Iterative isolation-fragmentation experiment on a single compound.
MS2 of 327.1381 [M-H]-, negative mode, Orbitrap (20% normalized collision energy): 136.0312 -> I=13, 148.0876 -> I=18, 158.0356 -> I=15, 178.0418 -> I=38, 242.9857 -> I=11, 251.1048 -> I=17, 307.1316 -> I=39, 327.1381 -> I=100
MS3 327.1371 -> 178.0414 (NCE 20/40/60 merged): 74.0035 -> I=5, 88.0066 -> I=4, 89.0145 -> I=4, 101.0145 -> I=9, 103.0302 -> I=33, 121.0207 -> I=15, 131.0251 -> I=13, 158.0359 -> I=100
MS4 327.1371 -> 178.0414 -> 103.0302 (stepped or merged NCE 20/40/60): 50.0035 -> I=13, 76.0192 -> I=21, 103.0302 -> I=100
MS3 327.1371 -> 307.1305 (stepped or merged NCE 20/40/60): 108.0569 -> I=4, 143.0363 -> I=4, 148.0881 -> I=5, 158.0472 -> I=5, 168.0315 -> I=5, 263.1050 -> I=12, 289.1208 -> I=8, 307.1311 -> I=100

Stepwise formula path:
C16H16FN6O- -(FH)-> C16H15N6O-
FORMULA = C16H17FN6O
SMILES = N#Cc1cnc(NCC2CCC(c3nc(C4CC4)n[nH]3)O2)c(F)c1
